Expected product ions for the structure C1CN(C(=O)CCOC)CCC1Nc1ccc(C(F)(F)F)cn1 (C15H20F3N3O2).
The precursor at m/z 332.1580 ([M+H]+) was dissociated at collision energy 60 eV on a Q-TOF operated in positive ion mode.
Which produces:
strong | 146.022 [C6H3F3N+] / 201.064 [C9H8F3N2+] / 84.082 [C5H10N+] / 163.048 [C6H6F3N2+]
medium | 175.048 [C7H6F3N2+] / 187.049 [C8H6F3N2+] / 82.066 [C5H8N+] / 126.015 [C6H2F2N+] / 181.058 [C9H7F2N2+] / 173.033 [C7H4F3N2+] / 199.048 [C9H6F3N2+] / 131.061 [C8H7N2+] / 200.056 [C9H7F3N2+] / 164.033
Ion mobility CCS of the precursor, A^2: 169.9
